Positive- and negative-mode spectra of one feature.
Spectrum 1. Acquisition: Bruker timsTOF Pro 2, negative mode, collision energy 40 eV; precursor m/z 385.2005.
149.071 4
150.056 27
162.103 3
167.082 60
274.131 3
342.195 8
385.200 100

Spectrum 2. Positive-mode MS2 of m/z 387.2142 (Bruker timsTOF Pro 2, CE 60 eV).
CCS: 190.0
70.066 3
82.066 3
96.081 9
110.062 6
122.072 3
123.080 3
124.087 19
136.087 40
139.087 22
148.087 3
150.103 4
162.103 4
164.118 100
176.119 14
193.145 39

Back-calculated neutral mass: 386.2078 from 385.2005 as [M-H]-, 386.2069 from 387.2142 as [M+H]+.
- What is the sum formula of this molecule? C19H26N6O3
- What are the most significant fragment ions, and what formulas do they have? from the [M-H]- precursor, 342.195 C18H24N5O2-, 167.082 C8H11N2O2-, 150.056 C8H8NO2-, 149.071 C8H9N2O-
- Tentative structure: O=C(CN1C(=O)NC2(CCCC2)C1=O)N1CCCC(c2nnc3n2CCC3)C1
